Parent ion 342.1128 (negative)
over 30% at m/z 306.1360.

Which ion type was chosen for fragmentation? [M+Cl]-
Q: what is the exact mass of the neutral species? 307.1433
Possible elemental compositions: C17H17N5O (+0.3 ppm), C11H22ClF4N3 (-1.4 ppm), C14H26FNOS2 (-1.9 ppm), C14H18FN5O2 (-3.4 ppm); 11 CHNOPSFCl formulas within 5 ppm
Determine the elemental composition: C17H17N5O
What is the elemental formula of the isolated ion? C17H17ClN5O-
Write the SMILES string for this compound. Cc1cc(C)cc(NC(=O)Cc2nc(-c3ccccn3)n[nH]2)c1
Proposed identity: N~1~-(3,5-DIMETHYLPHENYL)-2-[3-(2-PYRIDYL)-1H-1,2,4-TRIAZOL-5-YL]ACETAMIDE
MS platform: Orbitrap ID-X
CE: 15% (normalized)
